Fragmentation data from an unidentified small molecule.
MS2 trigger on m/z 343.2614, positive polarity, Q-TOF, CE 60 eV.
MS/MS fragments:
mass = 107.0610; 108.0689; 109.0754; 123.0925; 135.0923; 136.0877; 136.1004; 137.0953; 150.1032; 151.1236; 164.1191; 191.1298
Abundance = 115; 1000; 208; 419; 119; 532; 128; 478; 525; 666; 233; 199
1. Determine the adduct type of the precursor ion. [M+H]+
2. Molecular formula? C19H30N6
3. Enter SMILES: CCc1nn(C)c(CC)c1CN1CCN(c2cc(C)nc(C)n2)CC1
